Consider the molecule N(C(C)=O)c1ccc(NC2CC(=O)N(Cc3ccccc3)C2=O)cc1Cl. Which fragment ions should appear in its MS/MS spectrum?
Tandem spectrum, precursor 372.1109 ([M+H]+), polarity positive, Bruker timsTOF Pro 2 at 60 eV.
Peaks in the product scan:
65.039 15
91.056 74 C7H7+
91.060 11
97.078 14
123.055 17
134.084 18 C8H10N2+
142.031 100 C9H4NO+
153.020 12
184.964 11
Collision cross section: 181.5
